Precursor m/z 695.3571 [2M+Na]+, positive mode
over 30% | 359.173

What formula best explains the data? C21H24N2O2. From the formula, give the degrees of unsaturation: 11. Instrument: Bruker timsTOF Pro 2. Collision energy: 20 eV. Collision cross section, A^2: 259.0.
